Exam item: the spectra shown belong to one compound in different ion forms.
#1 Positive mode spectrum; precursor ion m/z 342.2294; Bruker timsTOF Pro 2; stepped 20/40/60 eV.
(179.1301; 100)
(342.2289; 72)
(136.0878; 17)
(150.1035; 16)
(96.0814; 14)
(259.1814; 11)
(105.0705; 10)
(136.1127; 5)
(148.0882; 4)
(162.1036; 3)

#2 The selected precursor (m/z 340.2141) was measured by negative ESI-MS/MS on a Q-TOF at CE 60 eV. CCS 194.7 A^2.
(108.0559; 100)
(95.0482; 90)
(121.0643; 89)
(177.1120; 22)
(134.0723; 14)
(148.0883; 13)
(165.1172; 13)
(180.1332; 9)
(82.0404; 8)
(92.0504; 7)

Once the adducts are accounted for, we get 341.2221 from 342.2294 as [M+H]+, 341.2214 from 340.2141 as [M-H]-.
Q: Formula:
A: C19H27N5O
Q: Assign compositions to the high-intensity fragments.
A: from the [M+H]+ precursor, 259.1814 C16H23N2O+, 179.1301 C9H15N4+, 150.1035 C8H12N3+, 136.0878 C7H10N3+, 96.0814 C6H10N+
Q: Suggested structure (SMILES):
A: Cc1nc(C2CCCCN2CC(=O)N(C)Cc2ccccc2C)n[nH]1
